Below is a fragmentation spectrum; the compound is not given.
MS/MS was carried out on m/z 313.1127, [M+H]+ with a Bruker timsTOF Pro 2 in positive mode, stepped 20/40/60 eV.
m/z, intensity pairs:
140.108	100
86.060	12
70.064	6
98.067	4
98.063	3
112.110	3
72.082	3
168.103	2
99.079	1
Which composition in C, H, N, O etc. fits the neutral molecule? C15H18ClFN2O2
Compound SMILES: CC(C)C(C(=O)Nc1ccc(F)cc1Cl)N1CCCC1=O
